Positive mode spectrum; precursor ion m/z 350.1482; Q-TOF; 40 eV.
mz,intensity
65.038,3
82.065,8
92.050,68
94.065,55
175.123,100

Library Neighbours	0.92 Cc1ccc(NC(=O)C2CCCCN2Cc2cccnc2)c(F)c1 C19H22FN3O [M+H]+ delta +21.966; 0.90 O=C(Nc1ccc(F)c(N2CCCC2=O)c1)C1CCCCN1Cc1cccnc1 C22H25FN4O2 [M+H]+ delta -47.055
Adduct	[M+H]+
Formula	C18H18F3N3O
Fragments	175.123 C11H15N2+, 94.065 C6H8N+, 92.050 C6H6N+, 82.065 C5H8N+
Groups	amide, tertiary amine, benzene ring, pyridine, piperidine, aryl fluoride
Smiles	O=C(Nc1cc(F)c(F)cc1F)C1CCCCN1Cc1cccnc1
